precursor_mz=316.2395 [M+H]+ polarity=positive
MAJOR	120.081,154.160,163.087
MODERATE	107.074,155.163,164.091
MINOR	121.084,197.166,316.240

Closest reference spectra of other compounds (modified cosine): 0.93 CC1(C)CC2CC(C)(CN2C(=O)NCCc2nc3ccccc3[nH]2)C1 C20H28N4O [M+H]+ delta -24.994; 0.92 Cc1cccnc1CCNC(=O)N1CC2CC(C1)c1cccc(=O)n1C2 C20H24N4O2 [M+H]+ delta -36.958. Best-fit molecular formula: C19H29N3O. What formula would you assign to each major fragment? 163.087 C9H11N2O+; 154.160 C10H20N+; 120.081 C8H10N+. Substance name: N-[2-(4-methylpyridin-3-yl)ethyl]-3-azaspiro[5.5]undecane-3-carboxamide. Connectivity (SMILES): C1CN(C(=O)NCCc2cnccc2C)CCC12CCCCC2. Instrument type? Bruker timsTOF Pro 2. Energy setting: 40 eV.
